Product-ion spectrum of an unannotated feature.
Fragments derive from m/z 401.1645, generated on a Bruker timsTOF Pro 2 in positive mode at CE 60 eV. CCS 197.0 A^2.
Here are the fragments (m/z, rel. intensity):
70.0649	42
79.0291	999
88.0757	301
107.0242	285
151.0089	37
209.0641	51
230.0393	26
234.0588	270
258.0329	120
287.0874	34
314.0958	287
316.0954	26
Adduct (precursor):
[M+H]+
Annotated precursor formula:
C20H25N4O3S+
What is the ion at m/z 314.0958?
C16H16N3O2S+
What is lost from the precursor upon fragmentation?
C4H9NO (morpholine) to 314.0958
Identify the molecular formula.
C20H24N4O3S
Degrees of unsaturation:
11
What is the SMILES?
CC1(C)CCc2c(sc(NC(=O)c3cnccn3)c2C(=O)N2CCOCC2)C1
Identified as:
N-[6,6-dimethyl-3-(morpholine-4-carbonyl)-4,5,6,7-tetrahydro-1-benzothiophen-2-yl]pyrazine-2-carboxamide
